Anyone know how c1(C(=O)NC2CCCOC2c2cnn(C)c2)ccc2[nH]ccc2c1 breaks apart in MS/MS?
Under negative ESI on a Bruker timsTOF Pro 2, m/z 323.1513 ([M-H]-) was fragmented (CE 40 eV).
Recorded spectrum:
m=115.0428;h=6
m=116.0515;h=100
m=141.0451;h=6
m=159.0564;h=7
m=323.1519;h=27
Collision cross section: 181.2
